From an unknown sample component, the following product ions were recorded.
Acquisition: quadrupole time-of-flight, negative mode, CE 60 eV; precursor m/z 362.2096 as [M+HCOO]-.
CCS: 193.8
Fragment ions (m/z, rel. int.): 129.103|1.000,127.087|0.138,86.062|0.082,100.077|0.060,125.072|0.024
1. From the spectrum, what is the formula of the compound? C18H27N3O2
2. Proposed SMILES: CC(C)C(=O)NCCNC(=O)NC(c1ccccc1)C1CCC1
3. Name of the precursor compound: N-[2-({[cyclobutyl(phenyl)methyl]carbamoyl}amino)ethyl]-2-methylpropanamide
